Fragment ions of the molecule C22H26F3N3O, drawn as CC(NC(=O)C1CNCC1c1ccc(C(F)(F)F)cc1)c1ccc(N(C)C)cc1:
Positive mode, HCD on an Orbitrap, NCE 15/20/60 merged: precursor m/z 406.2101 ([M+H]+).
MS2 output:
strong (>30%): 148.1120 [C10H14N+]
medium (5-30%): 133.0885 [C9H11N+]
